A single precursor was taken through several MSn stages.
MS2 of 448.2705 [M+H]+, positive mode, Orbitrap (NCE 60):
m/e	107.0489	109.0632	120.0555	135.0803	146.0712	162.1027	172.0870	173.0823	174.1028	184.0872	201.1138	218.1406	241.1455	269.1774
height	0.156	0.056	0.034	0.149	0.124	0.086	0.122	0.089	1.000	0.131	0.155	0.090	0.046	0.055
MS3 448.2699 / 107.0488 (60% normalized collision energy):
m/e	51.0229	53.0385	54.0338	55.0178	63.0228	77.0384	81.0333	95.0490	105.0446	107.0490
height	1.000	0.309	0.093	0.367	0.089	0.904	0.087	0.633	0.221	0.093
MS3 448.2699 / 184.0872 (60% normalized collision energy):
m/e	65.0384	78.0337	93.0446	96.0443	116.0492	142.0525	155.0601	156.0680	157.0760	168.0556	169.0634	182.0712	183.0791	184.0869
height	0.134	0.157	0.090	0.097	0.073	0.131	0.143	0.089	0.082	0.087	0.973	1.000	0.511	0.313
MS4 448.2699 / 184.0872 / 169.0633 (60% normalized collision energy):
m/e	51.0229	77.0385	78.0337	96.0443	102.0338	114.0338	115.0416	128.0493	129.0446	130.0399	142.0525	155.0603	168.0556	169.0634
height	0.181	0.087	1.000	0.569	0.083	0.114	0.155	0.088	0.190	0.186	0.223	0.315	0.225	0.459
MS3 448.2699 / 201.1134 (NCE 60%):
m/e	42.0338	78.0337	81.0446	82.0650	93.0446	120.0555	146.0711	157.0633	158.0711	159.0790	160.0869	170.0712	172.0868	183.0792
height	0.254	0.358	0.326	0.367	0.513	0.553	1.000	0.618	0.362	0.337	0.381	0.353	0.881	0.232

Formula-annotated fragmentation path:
C26H34N5O2+, minus C19H27N5O gives C7H7O+
C26H34N5O2+, minus C15H24N2O2 gives C11H10N3+, minus CH3 gives C10H7N3+
C26H34N5O2+, minus C15H21NO2 gives C11H13N4+
1. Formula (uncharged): C26H33N5O2
2. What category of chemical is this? Benzenoids / Benzene and substituted derivatives
3. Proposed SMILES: C1CN(C(=O)Cc2ccc(OCC)cc2)CCC12Nc1cccnc1N=C2NC1CCCC1
4. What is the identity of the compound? 1-[3'-(CYCLOPENTYLAMINO)-1'H-SPIRO[PIPERIDINE-4,2'-PYRIDO[2,3-B]PYRAZIN]-1-YL]-2-(4-ETHOXYPHENYL)ETHAN-1-ONE
